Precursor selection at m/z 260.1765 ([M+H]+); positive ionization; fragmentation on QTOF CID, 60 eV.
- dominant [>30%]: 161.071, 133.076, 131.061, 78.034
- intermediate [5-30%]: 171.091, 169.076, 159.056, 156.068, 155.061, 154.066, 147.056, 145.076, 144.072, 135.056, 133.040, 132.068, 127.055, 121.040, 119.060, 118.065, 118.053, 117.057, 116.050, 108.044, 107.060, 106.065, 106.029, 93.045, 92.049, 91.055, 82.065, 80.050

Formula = C15H21N3O
Groups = amide, aniline nitrogen, pyridine, piperidine
Smiles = CC1CN(C(=O)c2cccnc2N2CCCCC2)C1
